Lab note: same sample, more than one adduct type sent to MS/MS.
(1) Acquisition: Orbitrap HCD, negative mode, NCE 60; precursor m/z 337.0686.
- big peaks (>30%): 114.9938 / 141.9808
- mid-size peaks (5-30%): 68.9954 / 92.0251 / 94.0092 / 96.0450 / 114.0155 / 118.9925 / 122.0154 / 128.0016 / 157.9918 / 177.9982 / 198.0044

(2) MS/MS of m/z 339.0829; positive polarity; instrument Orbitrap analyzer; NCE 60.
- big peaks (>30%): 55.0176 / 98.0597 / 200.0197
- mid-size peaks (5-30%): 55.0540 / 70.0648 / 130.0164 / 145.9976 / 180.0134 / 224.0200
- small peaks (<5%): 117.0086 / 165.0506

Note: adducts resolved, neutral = 338.0759 from 337.0686 as [M-H]-, 338.0756 from 339.0829 as [M+H]+.
Candidate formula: C12H14ClF3N4O2
Key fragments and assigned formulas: from the [M-H]- precursor, 198.0044 C5H4ClF3N3-, 177.9982 C5H3ClF2N3-, 141.9808 C4HClN3O-, 128.0016 C4H3ClN3-, 96.0450 C5H6NO-
Molecular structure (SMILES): O=C(CC1CCCC(=O)N1)Nc1nn(CC(F)(F)F)cc1Cl
